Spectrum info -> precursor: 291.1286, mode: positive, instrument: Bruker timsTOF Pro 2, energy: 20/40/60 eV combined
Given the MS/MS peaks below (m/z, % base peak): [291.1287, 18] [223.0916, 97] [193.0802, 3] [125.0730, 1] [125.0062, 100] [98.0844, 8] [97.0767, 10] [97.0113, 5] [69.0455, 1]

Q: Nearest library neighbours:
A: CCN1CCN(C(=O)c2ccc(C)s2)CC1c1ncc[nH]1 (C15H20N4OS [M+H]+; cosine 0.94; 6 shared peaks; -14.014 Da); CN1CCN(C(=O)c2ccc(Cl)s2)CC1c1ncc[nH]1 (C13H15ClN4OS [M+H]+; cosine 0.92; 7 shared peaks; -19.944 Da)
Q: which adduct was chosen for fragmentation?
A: [M+H]+
Q: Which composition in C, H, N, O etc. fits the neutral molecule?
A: C14H18N4OS
Q: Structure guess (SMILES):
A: Cc1ccc(C(=O)N2CCN(C)C(c3ncc[nH]3)C2)s1
Q: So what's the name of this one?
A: 2-(1H-imidazol-2-yl)-1-methyl-4-(5-methylthiophene-2-carbonyl)piperazine
